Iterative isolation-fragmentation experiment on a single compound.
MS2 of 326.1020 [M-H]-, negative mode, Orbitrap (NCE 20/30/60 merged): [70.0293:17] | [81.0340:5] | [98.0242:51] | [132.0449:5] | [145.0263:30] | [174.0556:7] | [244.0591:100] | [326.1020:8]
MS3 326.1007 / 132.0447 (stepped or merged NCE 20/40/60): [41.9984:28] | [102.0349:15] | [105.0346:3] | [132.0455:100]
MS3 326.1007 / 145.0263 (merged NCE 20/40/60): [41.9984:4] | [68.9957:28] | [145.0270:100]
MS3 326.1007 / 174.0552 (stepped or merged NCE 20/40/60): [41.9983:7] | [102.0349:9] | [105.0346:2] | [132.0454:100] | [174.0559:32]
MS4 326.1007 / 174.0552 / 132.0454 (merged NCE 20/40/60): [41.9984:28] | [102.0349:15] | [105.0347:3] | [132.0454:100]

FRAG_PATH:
C16H15F3NO3-, minus C8H9F3O2 gives C8H6NO-
C16H15F3NO3-, minus C9H11NO3 gives C7H4F3-
C16H15F3NO3-, minus C6H7F3O gives C10H8NO2-, minus C2H2O gives C8H6NO-
Question: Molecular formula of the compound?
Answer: C16H16F3NO3
Question: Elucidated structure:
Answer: CC(O)(CNC(=O)c1ccccc1C(F)(F)F)Cc1ccco1
